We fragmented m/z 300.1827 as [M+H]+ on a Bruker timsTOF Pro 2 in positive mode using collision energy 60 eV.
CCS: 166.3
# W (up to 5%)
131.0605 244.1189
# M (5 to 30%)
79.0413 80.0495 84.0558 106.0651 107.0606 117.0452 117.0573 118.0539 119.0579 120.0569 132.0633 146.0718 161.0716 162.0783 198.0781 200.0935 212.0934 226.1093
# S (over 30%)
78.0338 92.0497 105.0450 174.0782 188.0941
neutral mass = 299.1746
candidate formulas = C16H21N5O (+2.7 ppm), C12H26FNO6 (+3.4 ppm), C13H27F2NO2S (+7.9 ppm); 15 CHNOPSFCl formulas within 10 ppm
formula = C16H21N5O
precursor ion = C16H22N5O+
rdbe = 9
name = 8-[4-ethyl-5-(pyridin-2-yl)-4H-1,2,4-triazol-3-yl]-5-oxa-8-azaspiro[2.6]nonane
smiles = CCn1c(-c2ccccn2)nnc1N1CCOCC2(CC2)C1
